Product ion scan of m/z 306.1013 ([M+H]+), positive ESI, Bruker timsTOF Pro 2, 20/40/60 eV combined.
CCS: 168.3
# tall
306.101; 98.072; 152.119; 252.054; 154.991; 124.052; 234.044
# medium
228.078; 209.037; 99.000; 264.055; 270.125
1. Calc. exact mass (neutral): 305.0931
2. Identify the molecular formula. C15H16ClN3O2
3. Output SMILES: c1(NC(=O)c2c(Cl)cccc2OCC2CC2)nccn1C
4. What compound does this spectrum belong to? 2-chloro-6-(cyclopropylmethoxy)-N-(1-methyl-1H-imidazol-2-yl)benzamide
